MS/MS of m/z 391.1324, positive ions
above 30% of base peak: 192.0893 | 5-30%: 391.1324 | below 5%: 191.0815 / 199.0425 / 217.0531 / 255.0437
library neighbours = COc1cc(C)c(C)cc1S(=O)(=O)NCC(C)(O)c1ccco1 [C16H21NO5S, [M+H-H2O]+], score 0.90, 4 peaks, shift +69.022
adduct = [M+H]+
formula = C19H22N2O5S
precursor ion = C19H23N2O5S+
smiles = COc1cc(C)c(C)cc1S(=O)(=O)Nc1ccc2c(c1)C(=O)N(C)CCO2
instrument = Orbitrap ID-X
collision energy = NCE 20
